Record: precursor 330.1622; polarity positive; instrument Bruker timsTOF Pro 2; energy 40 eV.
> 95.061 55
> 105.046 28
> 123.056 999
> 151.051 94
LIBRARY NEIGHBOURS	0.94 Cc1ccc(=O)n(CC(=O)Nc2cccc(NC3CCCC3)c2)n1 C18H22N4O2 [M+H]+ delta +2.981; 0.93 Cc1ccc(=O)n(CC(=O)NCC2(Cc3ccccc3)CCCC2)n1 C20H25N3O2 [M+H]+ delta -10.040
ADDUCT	[M+H]+
FORMULA	C18H20FN3O2
FRAGMENTS	151.051 C7H7N2O2+
SMILES	Cc1ccc(=O)n(CC(=O)N(c2ccc(F)cc2)C2CCCC2)n1
